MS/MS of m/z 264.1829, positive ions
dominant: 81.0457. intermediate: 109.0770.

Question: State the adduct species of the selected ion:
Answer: [M+H]+
Question: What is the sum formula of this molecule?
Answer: C13H21N5O
Question: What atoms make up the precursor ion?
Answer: C13H22N5O+
Question: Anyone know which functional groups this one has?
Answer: pyrazole
Question: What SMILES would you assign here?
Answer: CCn1cc(CNc2nnc(CC(C)(C)C)o2)cn1
Question: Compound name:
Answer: 5-(2,2-dimethylpropyl)-N-[(1-ethyl-1H-pyrazol-4-yl)methyl]-1,3,4-oxadiazol-2-amine
Question: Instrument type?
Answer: Bruker timsTOF Pro 2
Question: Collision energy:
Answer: 60 eV
